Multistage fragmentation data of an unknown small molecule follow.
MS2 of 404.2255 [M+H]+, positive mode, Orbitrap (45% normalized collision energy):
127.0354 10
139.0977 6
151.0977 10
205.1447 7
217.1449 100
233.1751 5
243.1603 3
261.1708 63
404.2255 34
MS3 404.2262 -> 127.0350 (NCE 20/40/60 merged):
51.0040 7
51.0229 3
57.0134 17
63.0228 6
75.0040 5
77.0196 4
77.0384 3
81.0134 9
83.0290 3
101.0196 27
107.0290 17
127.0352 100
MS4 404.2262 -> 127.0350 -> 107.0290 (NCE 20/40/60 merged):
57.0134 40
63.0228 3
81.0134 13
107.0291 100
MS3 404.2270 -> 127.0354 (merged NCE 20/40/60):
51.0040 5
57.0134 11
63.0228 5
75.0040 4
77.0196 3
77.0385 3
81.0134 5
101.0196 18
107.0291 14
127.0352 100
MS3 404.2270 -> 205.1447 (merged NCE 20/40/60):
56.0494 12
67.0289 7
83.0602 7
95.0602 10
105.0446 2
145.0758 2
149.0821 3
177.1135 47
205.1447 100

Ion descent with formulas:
C21H28F2N5O+ -(C14H23N5O)-> C7H5F2+ -(FH)-> C7H4F+
C21H28F2N5O+ -(C10H11F2NO)-> C11H17N4+
Question: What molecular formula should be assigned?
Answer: C21H27F2N5O
Question: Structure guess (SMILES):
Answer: N1(c2cc(NCC)ncn2)CCCC(CCC(=O)NCc2cc(F)cc(F)c2)C1
